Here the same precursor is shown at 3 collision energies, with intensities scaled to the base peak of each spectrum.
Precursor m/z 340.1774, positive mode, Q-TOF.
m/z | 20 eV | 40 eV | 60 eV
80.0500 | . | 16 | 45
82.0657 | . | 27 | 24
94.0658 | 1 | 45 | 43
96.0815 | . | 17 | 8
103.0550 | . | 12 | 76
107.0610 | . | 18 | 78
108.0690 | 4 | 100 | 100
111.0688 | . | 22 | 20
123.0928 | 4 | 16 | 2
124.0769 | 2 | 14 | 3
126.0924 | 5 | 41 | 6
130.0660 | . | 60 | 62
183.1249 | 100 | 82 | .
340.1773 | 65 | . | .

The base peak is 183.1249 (C8H15N4O+) when the collision energy is low and 108.0690 (C6H8N2+) when it is high.
What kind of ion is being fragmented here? [M+H]+. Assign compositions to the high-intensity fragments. 183.1249 C8H15N4O+, 130.0660 C9H8N+, 126.0924 C7H12NO+, 124.0769 C7H10NO+, 108.0690 C6H8N2+, 107.0610 C6H7N2+, 103.0550 C8H7+, 96.0815 C6H10N+. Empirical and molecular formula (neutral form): C18H21N5O2. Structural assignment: COC1CN(C(=O)CCc2ccc(C#N)cc2)CC1c1cn(C)nn1.
